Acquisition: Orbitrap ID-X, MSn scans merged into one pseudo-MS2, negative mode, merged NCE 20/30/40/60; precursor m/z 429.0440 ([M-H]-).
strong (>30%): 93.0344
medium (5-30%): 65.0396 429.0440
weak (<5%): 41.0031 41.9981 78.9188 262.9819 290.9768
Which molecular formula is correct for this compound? C20H19BrN2O4
Name: 2-phenoxyethyl 4-(4-bromophenyl)-6-methyl-2-oxo-1,2,3,4-tetrahydropyrimidine-5-carboxylate
Top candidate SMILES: CC1=C(C(=O)OCCOc2ccccc2)C(c2ccc(Br)cc2)NC(=O)N1
